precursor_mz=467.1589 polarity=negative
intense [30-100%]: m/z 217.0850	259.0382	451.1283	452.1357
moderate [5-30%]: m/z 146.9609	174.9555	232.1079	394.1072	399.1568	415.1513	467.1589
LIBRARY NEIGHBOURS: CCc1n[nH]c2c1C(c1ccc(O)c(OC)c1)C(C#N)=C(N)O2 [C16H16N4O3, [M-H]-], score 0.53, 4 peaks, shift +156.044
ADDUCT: [M-H]-
NEUTRAL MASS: 468.1677
CANDIDATE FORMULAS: C13H31ClFN6O7P (-0.6 ppm), C18H33ClF4N2OS2 (+0.6 ppm), C14H31Cl2FN6O6 (-0.9 ppm), C23H25ClN6O3 (-3.2 ppm); 150 CHNOPSFCl formulas within 5 ppm
FORMULA: C23H25ClN6O3
NEUTRAL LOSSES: CH3 (a methyl radical) to 452.1357
CLASS: Organoheterocyclic compounds > Oxazinanes > Morpholines
GROUPS: amide; methoxy; aniline nitrogen; benzene ring; morpholine; pyrimidine; aryl chloride
SMILES: CNC(=O)c1ccccc1Nc1nc(Nc2ccc(N3CCOCC3)cc2OC)ncc1Cl
INSTRUMENT: Orbitrap ID-X
COLLISION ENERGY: NCE 45
